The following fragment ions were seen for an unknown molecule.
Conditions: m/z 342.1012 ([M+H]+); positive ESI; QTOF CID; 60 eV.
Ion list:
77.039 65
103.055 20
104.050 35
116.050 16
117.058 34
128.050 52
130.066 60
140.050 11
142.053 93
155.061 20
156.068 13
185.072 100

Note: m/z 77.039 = C6H5+
Seeing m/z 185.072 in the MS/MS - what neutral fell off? C7H8ClNO
Which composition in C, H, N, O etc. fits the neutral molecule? C18H16ClN3O2
Unsaturation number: 12
Does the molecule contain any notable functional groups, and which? amide, methoxy, benzene ring, pyrazole, aryl chloride
Structure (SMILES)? COc1ccc(Cl)c(NC(=O)c2nn(-c3ccccc3)cc2C)c1
Name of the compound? N-(2-chloro-5-methoxyphenyl)-4-methyl-1-phenyl-1H-pyrazole-3-carboxamide
